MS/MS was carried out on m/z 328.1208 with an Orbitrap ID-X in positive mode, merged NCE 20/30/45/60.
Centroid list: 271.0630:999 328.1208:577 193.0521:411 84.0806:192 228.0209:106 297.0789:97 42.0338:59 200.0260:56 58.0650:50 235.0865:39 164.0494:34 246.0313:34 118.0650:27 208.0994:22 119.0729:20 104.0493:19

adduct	[M+H]+
formula	C18H18ClN3O
smiles	CN1CCN(C2=Nc3ccccc3Oc3ccc(Cl)cc32)CC1
name	loxapine
